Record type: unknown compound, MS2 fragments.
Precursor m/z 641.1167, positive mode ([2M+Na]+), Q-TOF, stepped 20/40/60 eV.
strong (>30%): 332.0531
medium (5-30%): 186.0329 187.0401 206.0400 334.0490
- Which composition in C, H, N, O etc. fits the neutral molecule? C15H13F2NO2S
- Molecular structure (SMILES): O=C(NCCS(=O)c1ccccc1)c1cccc(F)c1F
